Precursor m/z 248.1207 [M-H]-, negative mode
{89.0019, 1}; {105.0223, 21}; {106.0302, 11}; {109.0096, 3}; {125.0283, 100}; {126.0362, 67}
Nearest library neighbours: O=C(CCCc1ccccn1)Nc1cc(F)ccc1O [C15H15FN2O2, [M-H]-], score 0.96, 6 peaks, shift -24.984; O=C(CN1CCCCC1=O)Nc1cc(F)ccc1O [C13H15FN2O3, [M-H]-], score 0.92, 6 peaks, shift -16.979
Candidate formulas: C13H16FN3O (+0.9 ppm), C16H15N3 (+5.5 ppm), C11H21FNO2P (-5.7 ppm), C8H16F5N3 (+6.2 ppm), C12H21ClFNO (-6.4 ppm); 10 CHNOPSFCl formulas within 10 ppm
What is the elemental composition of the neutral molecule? C13H16FN3O
Top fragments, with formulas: 126.0362 C6H5FNO-, 125.0283 C6H4FNO-, 105.0223 C6H3NO-
List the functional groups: aniline nitrogen, benzene ring, imidazole, aryl fluoride
Identify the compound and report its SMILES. CCCOc1cc(F)ccc1NCc1ncc[nH]1
Name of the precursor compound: 4-fluoro-N-[(1H-imidazol-2-yl)methyl]-2-propoxyaniline
Instrument: Bruker timsTOF Pro 2
Collision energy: 60 eV
CCS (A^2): 157.3
